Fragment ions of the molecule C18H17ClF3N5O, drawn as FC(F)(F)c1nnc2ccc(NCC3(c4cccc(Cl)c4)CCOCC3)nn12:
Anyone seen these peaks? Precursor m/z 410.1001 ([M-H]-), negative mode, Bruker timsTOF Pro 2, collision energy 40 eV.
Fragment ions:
+++ over 30%: 187.024 [C6H2F3N4-]
++ 5 to 30%: 159.019	195.056
